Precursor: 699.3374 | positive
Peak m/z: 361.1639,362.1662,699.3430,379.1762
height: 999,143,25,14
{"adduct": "[2M+Na]+", "formula": "C19H22N4O2", "fragments": "361.1639 C19H22N4NaO2+", "rdbe": "11", "instrument": "Bruker timsTOF Pro 2", "collision_energy": "20 eV", "ccs": "265.4"}
